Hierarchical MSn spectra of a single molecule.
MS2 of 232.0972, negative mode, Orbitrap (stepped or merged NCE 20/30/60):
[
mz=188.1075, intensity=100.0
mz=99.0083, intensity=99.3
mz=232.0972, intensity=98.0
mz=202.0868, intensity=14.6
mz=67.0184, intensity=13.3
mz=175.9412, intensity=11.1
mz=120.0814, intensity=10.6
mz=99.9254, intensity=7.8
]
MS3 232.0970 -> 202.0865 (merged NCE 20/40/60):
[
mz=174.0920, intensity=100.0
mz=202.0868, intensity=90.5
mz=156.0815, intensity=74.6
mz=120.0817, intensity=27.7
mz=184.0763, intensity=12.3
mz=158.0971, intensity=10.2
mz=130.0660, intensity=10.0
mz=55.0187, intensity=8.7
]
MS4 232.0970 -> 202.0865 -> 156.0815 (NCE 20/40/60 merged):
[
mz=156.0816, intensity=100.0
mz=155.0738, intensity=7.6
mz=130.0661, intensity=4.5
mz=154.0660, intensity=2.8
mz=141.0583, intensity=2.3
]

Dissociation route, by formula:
C13H14NO3- -(CH2O)-> C12H12NO2- -(CH2O2)-> C11H10N-
1. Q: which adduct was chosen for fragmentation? [M-H]-
2. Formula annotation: C13H15NO3
3. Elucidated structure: Cc1cccc(N2CC(C(=O)O)CC2=O)c1C
